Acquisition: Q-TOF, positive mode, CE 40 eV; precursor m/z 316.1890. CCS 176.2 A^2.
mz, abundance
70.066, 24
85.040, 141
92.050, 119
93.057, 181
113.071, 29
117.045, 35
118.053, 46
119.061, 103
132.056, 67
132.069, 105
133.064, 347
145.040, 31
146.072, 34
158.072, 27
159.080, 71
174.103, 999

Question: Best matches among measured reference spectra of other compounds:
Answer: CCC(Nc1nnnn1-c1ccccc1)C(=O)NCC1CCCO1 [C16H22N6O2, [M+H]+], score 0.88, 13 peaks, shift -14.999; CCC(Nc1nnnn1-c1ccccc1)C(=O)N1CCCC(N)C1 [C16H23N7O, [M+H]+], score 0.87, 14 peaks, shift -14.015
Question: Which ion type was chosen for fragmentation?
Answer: [M+H]+
Question: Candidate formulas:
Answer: C15H21N7O (+3.1 ppm), C19H25NO3 (-5.5 ppm), C10H21F4N7 (+7.2 ppm), C14H25N3O5 (+7.3 ppm), C14H28F3NOS (-8.4 ppm); 21 CHNOPSFCl formulas within 10 ppm
Question: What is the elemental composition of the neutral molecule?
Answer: C15H21N7O
Question: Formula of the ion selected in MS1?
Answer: C15H22N7O+
Question: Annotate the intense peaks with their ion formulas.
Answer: 93.057 C6H7N+; 92.050 C6H6N+; 85.040 C3H5N2O+
Question: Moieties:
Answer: amide, primary amine, benzene ring, pyrrolidine
Question: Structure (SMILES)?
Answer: CCC(Nc1nnnn1-c1ccccc1)C(=O)N1CCC(N)C1
Question: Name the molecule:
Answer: 1-(3-aminopyrrolidin-1-yl)-2-[(1-phenyl-1H-1,2,3,4-tetrazol-5-yl)amino]butan-1-one
